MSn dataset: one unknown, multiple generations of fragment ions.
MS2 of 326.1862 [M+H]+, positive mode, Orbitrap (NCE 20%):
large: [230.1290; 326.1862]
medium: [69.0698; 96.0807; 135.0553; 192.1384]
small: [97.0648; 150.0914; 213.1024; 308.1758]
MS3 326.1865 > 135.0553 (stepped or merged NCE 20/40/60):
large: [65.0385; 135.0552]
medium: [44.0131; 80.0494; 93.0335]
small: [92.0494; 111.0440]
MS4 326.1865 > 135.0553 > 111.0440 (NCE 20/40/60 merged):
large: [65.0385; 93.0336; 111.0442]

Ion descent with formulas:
C19H24N3O2+ -(C12H17NO)-> C7H7N2O+
Assigned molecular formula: C19H23N3O2
Annotated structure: O=C(C1CCCC1)N1CC2CCC2(Nc2nc3ccccc3o2)C1
Compound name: N-{3-cyclopentanecarbonyl-3-azabicyclo[3.2.0]heptan-1-yl}-1,3-benzoxazol-2-amine
